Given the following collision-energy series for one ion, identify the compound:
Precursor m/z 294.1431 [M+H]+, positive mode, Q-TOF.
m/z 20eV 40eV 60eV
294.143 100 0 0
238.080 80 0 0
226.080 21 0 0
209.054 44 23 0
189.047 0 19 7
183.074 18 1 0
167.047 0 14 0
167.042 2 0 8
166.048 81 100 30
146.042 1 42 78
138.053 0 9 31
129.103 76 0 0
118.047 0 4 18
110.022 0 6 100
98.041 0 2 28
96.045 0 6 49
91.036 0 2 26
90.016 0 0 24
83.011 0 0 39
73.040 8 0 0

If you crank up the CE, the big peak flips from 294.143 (C12H19F3N3O2+) to 110.022 (C3H3F3N+).
Fragments: 238.080 C8H11F3N3O2+; 226.080 C7H11F3N3O2+; 209.054 C7H8F3N2O2+; 189.047 C7H7F2N2O2+; 183.074 C6H10F3N2O+; 166.048 C6H7F3NO+; 146.042 C6H6F2NO+; 138.053 C5H7F3N+
Formula: C12H18F3N3O2
Smiles: CC(C)=CCNC(=O)NC1CC(=O)N(CC(F)(F)F)C1
